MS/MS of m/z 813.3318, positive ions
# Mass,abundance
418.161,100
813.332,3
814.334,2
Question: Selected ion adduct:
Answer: [2M+Na]+
Question: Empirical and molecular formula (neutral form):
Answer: C21H24F3NO3
Question: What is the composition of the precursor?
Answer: C42H48F6N2NaO6+
Question: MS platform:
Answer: Bruker timsTOF Pro 2
Question: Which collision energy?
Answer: 20/40/60 eV combined
Question: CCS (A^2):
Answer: 279.9
